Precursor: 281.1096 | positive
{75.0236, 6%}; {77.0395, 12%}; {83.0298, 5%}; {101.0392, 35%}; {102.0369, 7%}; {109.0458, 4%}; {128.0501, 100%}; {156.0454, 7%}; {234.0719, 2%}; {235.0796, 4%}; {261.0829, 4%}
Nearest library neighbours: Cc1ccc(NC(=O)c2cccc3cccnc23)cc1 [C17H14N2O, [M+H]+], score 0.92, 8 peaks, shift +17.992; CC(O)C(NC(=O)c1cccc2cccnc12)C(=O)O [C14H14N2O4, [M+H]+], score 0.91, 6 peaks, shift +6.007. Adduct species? [M+H]+. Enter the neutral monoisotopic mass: 280.1012. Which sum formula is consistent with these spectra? C17H13FN2O. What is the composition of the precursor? C17H14FN2O+. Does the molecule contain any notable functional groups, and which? amide, benzene ring, pyridine, aryl fluoride. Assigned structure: Cc1cc(F)ccc1NC(=O)c1cccc2cccnc12. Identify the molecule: N-(4-fluoro-2-methylphenyl)quinoline-8-carboxamide. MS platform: Bruker timsTOF Pro 2. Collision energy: 60 eV.
